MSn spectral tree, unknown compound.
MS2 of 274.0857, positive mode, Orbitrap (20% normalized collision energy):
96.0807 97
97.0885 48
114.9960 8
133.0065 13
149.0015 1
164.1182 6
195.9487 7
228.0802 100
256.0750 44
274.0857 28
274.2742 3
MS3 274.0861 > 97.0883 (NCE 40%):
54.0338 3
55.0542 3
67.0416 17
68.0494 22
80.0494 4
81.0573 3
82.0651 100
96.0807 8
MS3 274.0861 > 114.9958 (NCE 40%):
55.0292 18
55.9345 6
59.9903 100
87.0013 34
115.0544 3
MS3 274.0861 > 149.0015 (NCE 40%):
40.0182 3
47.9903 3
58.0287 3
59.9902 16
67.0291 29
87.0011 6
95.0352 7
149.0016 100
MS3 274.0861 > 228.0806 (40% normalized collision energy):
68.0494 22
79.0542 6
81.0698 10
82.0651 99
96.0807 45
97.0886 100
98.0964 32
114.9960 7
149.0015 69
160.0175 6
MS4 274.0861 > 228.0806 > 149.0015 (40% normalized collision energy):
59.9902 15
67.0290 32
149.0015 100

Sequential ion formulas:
C10H16N3O4S+ -(C4H5N2O4S)-> C6H11N+
C10H16N3O4S+ -(C7H13NO3)-> C3H3N2OS+
C10H16N3O4S+ -(CH2O2)-> C9H14N3O2S+
Adduct	[M+H]+
Formula	C10H15N3O4S
Smiles	C1CN(S(=O)(=O)c2cnc[nH]2)CC1(CC)C(=O)O
